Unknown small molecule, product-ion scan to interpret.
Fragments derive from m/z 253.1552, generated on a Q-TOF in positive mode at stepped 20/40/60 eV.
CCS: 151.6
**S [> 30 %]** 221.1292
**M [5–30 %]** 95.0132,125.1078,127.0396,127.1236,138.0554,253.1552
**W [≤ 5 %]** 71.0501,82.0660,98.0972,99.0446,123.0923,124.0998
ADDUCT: [M+H]+
FORMULA: C13H20N2O3
SMILES: COC(=O)C1CC1C(=O)N1CCN(C2CC2)CC1
